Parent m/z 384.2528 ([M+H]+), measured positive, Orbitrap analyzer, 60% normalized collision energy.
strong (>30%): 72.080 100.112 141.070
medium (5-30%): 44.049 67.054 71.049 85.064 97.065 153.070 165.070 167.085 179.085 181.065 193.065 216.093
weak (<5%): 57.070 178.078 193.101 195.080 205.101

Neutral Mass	383.2460
Precursor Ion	C24H34NO3+
Fragments	181.065 C13H9O+, 179.085 C14H11+, 165.070 C13H9+, 141.070 C11H9+, 100.112 C6H14N+, 85.064 C5H9O+, 72.080 C4H10N+, 44.049 C2H6N+
Formula	C24H33NO3
Rdbe	9
Class	Naphthalenes
Groups	ester; tertiary amine; benzene ring
Smiles	CCN(CC)CCOC(=O)C(Cc1cccc2ccccc12)CC1CCCO1
